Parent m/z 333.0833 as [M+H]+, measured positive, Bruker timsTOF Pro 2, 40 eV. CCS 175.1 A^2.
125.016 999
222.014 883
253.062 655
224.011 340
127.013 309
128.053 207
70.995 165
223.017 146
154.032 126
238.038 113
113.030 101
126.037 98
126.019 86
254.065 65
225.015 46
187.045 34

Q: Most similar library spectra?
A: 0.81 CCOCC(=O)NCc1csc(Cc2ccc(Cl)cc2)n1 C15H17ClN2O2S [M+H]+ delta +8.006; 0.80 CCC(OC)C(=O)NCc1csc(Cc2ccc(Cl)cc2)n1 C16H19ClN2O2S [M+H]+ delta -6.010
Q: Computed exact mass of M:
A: 332.0750
Q: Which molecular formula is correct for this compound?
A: C17H17ClN2OS
Q: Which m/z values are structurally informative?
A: 125.016 = chlorobenzyl
Q: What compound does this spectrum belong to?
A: N-({2-[(4-chlorophenyl)methyl]-1,3-thiazol-4-yl}methyl)hex-5-ynamide
Q: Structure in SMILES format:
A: C#CCCCC(=O)NCc1csc(Cc2ccc(Cl)cc2)n1
